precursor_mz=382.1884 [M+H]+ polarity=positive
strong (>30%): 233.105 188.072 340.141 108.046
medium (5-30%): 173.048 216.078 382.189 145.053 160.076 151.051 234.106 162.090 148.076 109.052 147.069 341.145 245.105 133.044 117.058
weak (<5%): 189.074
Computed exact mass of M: 381.1801
What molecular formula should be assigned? C20H23N5O3
Exercise: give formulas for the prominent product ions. 340.141 C17H18N5O3+; 245.105 C12H13N4O2+; 233.105 C11H13N4O2+; 216.078 C11H10N3O2+; 151.051 C7H7N2O2+; 148.076 C9H10NO+; 117.058 C8H7N+; 108.046 C6H6NO+
Precursor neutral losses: C3H6 (propene) to 340.141
Moieties: amide, methoxy, benzene ring, pyridine
Annotated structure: COc1ccc(-n2nnc(C(=O)NCc3ccc(OC(C)C)nc3)c2C)cc1
Which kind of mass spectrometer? Bruker timsTOF Pro 2
CE: 20/40/60 eV combined
CCS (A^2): 207.5
